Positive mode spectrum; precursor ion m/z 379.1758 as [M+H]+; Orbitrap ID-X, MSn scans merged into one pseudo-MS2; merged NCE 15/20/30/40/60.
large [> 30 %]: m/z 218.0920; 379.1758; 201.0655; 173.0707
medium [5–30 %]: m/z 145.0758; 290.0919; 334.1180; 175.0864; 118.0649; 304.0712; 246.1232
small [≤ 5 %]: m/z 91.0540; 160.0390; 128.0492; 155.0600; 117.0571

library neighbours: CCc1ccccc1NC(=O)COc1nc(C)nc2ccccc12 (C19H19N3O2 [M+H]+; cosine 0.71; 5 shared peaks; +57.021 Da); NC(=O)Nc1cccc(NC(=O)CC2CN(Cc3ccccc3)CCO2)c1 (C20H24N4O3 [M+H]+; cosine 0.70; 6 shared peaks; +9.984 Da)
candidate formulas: C11H28F2N6O2S2 (+0.5 ppm), C21H22N4O3 (-1.8 ppm), C10H27FN6O6S (-3.1 ppm), C15H27ClN4O5 (+4.0 ppm); 45 CHNOPSFCl formulas within 5 ppm
formula: C21H22N4O3
precursor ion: C21H23N4O3+
fragments: 218.0920 C11H12N3O2+, 201.0655 C11H9N2O2+, 173.0707 C10H9N2O+
diagnostic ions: 91.0540 = benzyl/tropylium
rdbe: 13
groups: amide, methoxy, nitrile, benzene ring, pyridine
smiles: CCOc1ncc(C)c2c1C(c1ccc(C#N)cc1OC)C(C(N)=O)=C(C)N2
name: Finerenone
